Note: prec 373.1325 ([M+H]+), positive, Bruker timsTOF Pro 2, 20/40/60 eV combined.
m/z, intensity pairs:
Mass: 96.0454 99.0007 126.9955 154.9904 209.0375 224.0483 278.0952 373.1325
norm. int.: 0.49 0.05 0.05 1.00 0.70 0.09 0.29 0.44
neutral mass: 372.1241
precursor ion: C20H22ClN2O3+
fragments: 278.0952 C15H17ClNO2+, 224.0483 C11H11ClNO2+, 154.9904 C7H4ClO2+, 126.9955 C6H4ClO+, 99.0007 C5H4Cl+, 96.0454 C5H6NO+
formula: C20H21ClN2O3
rdbe: 11
smiles: C1CCC1Oc1ccc(C(=O)N2CCC(Oc3ccncc3)C2)c(Cl)c1
